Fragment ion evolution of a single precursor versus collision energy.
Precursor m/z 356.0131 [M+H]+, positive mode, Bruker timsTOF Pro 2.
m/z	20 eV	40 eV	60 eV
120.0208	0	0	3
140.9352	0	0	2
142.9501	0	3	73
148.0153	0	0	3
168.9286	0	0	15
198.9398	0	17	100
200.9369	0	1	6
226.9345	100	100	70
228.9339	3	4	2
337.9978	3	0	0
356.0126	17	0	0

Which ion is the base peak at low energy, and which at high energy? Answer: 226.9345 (C8H4BrO3+) and 198.9398 (C7H4BrO2+), respectively.
What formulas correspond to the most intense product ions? 226.9345 C8H4BrO3+; 198.9398 C7H4BrO2+; 168.9286 C6H2BrO+; 142.9501 C5H4Br+. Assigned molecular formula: C14H14BrNO5. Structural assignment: c12cc(Br)c(C(=O)N3CCCC(C(=O)O)C3)cc1OCO2.
